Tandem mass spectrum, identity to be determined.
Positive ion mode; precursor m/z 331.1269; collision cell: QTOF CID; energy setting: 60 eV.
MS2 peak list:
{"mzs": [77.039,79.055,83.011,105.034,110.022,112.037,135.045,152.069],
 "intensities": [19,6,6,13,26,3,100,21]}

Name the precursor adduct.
[M+H]+
Q: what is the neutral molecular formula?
C15H17F3N2O3
Suggested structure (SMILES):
O=C(Cc1ccc2c(c1)OCO2)NC1CCN(CC(F)(F)F)C1
